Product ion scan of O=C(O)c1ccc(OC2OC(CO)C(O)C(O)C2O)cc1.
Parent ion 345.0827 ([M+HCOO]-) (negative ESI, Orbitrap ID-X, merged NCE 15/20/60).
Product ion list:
44.998[2.7]; 93.034[86.9]; 137.024[100.0]; 299.075[23.6]
